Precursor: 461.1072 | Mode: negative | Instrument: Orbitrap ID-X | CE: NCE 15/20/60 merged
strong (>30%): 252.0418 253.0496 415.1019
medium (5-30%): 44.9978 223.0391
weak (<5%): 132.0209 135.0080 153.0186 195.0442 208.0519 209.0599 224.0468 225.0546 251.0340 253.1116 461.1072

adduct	[M+HCOO]-
neutral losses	CH2O2 (formic acid from the adduct) to 415.1019
formula	C21H20O9
class	Isoflavonoids / Isoflavonoid O-glycosides
smiles	O=c1c(-c2ccc(O)cc2)coc2cc(OC3OC(CO)C(O)C(O)C3O)ccc12
name	Daidzin
reported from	Glycine max, Pueraria montana, Trifolium pratense, among others
